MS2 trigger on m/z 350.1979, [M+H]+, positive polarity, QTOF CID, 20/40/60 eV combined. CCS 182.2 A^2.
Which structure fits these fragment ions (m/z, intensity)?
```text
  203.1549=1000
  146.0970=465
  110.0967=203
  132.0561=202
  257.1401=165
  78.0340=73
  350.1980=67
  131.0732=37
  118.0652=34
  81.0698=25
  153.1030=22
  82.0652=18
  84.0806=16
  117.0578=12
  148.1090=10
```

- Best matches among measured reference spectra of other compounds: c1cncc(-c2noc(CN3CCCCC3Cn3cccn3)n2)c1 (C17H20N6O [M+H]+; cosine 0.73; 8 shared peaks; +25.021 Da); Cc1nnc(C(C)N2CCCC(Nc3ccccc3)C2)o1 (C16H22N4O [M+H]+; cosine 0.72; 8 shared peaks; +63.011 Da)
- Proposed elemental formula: C20H23N5O
- Fragmentation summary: 257.1401 C14H17N4O+, 203.1549 C13H19N2+, 146.0970 C10H12N+, 132.0561 C7H6N3+, 110.0967 C7H12N+
- SMILES: CC(c1nc(-c2cccnc2)no1)N1CCC(Nc2ccccc2)CC1
